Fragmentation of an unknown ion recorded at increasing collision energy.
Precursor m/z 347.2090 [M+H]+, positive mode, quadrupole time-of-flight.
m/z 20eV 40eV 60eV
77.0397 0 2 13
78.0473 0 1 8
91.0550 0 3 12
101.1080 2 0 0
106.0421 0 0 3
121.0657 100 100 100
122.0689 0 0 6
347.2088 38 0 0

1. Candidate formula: C18H26N4O3
2. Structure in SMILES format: COc1ccc(CN2CCCN(C(=O)C3(NC(N)=O)CC3)CC2)cc1
3. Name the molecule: (1-{4-[(4-methoxyphenyl)methyl]-1,4-diazepane-1-carbonyl}cyclopropyl)urea
